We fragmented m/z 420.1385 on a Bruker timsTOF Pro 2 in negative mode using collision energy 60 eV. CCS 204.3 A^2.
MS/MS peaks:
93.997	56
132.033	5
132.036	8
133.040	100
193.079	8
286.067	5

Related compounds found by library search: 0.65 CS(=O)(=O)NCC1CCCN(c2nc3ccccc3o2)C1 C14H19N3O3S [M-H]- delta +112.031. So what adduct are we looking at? [M-H]-. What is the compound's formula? C23H23N3O3S. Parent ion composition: C23H22N3O3S-. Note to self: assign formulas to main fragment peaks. 133.040 C7H5N2O-; 132.033 C7H4N2O-; 93.997 CH4NO2S-. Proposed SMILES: CNS(=O)(=O)c1cccc(C(=O)Nc2ccccc2N2CCc3ccccc3C2)c1. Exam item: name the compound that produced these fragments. 3-(methylsulfamoyl)-N-[2-(1,2,3,4-tetrahydroisoquinolin-2-yl)phenyl]benzamide.
